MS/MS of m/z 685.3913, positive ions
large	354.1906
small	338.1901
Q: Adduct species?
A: [2M+Na]+
Q: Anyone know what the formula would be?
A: C17H25N5O2
Q: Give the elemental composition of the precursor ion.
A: C34H50N10NaO4+
Q: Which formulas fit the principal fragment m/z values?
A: 354.1906 C17H25N5NaO2+
Q: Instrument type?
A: Bruker timsTOF Pro 2
Q: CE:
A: 20 eV
Q: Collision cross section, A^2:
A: 263.9
